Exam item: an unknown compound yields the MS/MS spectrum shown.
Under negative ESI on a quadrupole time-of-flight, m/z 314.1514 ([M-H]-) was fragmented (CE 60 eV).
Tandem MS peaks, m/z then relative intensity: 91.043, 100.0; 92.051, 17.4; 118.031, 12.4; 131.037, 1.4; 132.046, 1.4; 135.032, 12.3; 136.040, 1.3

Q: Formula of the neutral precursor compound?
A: C17H21N3O3
Q: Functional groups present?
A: ester; amide; benzene ring; pyrazole
Q: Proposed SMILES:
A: CCOC(=O)c1ccc(NC(=O)Cc2c(C)nn(C)c2C)cc1
